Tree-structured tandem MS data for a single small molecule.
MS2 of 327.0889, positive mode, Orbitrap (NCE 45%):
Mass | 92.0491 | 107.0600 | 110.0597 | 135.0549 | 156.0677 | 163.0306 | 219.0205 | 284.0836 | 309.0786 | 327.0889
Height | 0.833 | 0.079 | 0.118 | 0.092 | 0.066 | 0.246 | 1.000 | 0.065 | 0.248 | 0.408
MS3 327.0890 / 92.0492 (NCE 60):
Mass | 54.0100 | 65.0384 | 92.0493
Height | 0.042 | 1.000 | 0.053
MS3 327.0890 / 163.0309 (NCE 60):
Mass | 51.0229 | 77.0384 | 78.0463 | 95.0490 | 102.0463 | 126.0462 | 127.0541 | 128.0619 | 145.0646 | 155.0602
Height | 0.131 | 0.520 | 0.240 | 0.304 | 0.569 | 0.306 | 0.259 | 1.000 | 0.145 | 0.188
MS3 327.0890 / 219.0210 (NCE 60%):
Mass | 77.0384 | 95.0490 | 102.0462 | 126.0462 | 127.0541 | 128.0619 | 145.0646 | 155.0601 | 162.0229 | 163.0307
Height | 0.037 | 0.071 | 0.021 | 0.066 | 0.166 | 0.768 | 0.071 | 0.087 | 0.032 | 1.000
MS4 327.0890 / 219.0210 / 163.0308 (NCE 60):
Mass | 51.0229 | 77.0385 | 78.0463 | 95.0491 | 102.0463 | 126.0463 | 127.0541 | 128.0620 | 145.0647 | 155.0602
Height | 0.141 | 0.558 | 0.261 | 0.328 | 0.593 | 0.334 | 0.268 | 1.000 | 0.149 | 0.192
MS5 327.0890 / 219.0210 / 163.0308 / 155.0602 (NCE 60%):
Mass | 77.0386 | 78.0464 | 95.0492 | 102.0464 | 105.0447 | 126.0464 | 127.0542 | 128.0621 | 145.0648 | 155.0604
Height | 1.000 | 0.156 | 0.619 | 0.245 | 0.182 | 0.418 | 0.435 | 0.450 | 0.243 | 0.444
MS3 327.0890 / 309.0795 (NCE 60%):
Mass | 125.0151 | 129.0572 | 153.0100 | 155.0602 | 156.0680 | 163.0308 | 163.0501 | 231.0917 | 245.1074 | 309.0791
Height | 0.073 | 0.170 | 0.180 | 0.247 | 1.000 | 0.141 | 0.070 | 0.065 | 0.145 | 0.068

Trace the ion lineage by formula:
C18H16ClN2O2+, minus C12H10ClNO2 gives C6H6N+
C18H16ClN2O2+, minus C8H8N2O2 gives C10H8Cl+
C18H16ClN2O2+, minus C6H8N2 gives C12H8ClO2+, minus C2O2 gives C10H8Cl+
C18H16ClN2O2+, minus H2O gives C18H14ClN2O+
adduct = [M+H]+
formula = C18H15ClN2O2
name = 5-(3-chloro-4-methylphenyl)-N-(pyridin-3-ylmethyl)furan-2-carboxamide
smiles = Cc1ccc(-c2ccc(C(=O)NCc3cccnc3)o2)cc1Cl
